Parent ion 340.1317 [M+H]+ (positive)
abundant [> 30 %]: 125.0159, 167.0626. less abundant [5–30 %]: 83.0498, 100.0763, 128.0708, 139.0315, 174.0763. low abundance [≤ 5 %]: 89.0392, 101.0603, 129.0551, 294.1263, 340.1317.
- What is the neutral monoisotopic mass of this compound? 339.1237
- Formulas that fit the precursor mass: C17H22ClNO4 (+2.0 ppm), C16H22NO5P (+2.5 ppm), C14H21F3NO3P (+9.8 ppm); 60 CHNOPSFCl formulas within 10 ppm
- What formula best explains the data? C17H22ClNO4
- Precursor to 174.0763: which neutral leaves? C10H11Cl
- Unsaturation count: 7
- Deduced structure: CC(C)C(NC(=O)C1CC(C)C(C(=O)O)O1)c1ccc(Cl)cc1
- MS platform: Bruker timsTOF Pro 2
- Energy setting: 20/40/60 eV combined
- CCS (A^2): 183.5
